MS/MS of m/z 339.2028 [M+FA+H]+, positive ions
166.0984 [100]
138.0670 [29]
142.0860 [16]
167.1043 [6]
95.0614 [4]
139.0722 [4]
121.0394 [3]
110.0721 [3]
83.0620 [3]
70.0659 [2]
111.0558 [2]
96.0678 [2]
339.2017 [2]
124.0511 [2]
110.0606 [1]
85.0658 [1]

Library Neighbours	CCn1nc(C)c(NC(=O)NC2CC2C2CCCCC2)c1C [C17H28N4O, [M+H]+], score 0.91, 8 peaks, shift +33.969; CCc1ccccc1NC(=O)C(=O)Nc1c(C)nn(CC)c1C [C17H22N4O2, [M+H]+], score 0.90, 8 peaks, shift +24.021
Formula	C15H24N4O2
Smiles	CCn1nc(C)c(NC(=O)N2CC=C(COC)CC2)c1C
Instrument	Bruker timsTOF Pro 2
Collision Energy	20/40/60 eV combined
Ccs	185.1
